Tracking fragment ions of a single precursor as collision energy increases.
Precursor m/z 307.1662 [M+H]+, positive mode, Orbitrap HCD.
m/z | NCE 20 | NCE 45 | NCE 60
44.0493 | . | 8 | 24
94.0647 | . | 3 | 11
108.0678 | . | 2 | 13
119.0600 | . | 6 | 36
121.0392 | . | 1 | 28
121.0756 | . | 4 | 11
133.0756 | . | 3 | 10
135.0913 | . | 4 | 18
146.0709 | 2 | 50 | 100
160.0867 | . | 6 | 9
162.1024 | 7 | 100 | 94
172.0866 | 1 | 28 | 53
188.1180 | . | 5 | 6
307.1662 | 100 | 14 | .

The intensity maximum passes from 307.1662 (C17H19N6+) at low energy to 146.0709 (C8H8N3+) at high energy.
1. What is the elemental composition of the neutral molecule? C17H18N6
2. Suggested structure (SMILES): N#Cc1ccc(N2CCN(c3ccc(C4CC4)nn3)CC2)nc1
